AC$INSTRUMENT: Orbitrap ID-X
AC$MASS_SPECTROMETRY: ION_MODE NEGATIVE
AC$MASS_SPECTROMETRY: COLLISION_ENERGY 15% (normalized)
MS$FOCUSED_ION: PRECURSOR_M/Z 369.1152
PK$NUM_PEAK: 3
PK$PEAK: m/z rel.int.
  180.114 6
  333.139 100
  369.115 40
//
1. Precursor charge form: [M+Cl]-
2. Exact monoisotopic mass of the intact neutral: 334.1463
3. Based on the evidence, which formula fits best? C16H22N4O2S
4. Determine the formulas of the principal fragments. 333.139 C16H21N4O2S-; 180.114 C9H14N3O-
5. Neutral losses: ClH (hydrogen chloride) to 333.139
6. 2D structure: CC(NC(=O)Nc1cc(C2CCCOC2)nn1C)c1cccs1
